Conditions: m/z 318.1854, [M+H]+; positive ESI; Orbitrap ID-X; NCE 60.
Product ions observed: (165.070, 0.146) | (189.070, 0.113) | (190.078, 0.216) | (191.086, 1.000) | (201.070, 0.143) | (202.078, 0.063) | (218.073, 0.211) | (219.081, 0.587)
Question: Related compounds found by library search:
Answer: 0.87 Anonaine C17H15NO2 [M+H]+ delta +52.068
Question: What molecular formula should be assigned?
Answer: C22H23NO
Question: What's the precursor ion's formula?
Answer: C22H24NO+
Question: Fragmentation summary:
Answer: 219.081 C16H11O+, 218.073 C16H10O+, 191.086 C15H11+, 190.078 C15H10+, 165.070 C13H9+
Question: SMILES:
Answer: O=C1C(=Cc2ccccc2)C(NC2CCCCC2)c2ccccc21
Question: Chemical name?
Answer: (E/Z)-BCI
